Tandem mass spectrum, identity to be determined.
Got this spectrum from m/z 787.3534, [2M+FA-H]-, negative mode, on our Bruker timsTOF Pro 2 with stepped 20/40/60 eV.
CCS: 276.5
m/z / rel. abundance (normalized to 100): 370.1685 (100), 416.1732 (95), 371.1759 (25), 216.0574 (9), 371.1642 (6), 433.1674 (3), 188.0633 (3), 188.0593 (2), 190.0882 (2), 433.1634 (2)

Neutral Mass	371.1758
Precursor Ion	C39H45F2N10O6-
Fragments	370.1685 C19H21FN5O2-; 216.0574 C11H7FN3O-
Formula	C19H22FN5O2
Rdbe	11
Groups	lactam, urea, benzene ring, imidazole, aryl fluoride
Smiles	O=C1CCC(NC(=O)NCc2ccc(-n3ccnc3)c(F)c2)C(C2CC2)N1
